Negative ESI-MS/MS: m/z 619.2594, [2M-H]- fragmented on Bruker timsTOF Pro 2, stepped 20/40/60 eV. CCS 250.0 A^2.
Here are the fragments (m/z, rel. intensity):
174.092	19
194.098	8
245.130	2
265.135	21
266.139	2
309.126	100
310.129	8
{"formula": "C15H19FN2O4", "fragments": "309.126 C15H18FN2O4-, 194.098 C11H13FNO-, 174.092 C11H12NO-", "smiles": "CC(C)CC(=O)Nc1ccc(C(=O)NC(C)C(=O)O)cc1F"}
